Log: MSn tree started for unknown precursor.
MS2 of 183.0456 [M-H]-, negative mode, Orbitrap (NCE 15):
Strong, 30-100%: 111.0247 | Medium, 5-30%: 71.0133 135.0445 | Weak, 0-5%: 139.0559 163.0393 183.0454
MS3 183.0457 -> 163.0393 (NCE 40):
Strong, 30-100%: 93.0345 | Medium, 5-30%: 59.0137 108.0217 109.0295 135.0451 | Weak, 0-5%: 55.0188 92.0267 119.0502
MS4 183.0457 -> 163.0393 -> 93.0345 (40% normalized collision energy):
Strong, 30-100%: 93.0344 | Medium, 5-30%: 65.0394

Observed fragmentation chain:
C9H8FO3- -(FH)-> C9H7O3- -(C3H2O2)-> C6H5O-
Formula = C9H9FO3
Smiles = CC(Oc1ccccc1F)C(=O)O
Name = 2-(2-fluorophenoxy)propanoic acid
